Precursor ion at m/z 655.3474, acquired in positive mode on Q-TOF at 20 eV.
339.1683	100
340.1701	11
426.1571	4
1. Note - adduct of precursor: [2M+Na]+
2. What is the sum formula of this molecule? C18H24N2O3
